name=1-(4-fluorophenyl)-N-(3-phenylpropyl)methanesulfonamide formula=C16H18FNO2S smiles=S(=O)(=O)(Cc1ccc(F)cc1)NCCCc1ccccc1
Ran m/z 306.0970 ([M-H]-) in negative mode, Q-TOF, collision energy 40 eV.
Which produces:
Large [above 30% of base peak]: 63.9634 [O2S-] / 64.9715 [HO2S-] / 91.9821 [CH2NO2S-]
Small [below 5%]: 78.9737 [HNO2S-] / 188.0173 / 306.0985 [C16H17FNO2S-]
Collision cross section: 173.7
